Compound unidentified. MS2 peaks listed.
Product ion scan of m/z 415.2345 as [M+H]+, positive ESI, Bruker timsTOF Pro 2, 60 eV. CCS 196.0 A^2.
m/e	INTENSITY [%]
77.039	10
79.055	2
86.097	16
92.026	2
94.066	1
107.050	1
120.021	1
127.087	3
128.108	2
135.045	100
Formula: C22H30N4O4
Smiles: CCC(C)C(NC(C)=O)C(=O)N1CCC(c2noc(-c3ccccc3OC)n2)CC1
